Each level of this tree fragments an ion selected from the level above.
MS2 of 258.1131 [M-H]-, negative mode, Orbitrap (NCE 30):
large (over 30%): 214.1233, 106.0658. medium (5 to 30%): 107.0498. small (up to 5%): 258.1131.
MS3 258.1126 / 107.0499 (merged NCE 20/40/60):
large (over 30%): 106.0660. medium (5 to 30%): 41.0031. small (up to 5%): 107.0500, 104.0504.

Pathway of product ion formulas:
C15H16NO3-, minus C8H9NO2 gives C7H7O-
Formula	C15H17NO3
Smiles	Cc1ccc(NC(=O)C2C3CCCC32)cc1C(=O)O
